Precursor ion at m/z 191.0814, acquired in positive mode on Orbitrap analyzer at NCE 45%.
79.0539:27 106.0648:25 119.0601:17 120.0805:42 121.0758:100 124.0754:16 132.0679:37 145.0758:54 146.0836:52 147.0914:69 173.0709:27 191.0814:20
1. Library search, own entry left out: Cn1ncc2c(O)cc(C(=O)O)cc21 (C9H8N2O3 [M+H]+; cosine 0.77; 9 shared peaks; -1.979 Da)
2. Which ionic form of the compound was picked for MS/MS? [M+H]+
3. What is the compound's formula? C10H10N2O2
4. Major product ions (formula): 147.0914 C9H11N2+; 146.0836 C9H10N2+; 145.0758 C9H9N2+
5. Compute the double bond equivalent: 7
6. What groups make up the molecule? carboxylic acid, pyridine, pyrazole
7. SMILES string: Cc1nn2c(C)cccc2c1C(=O)O
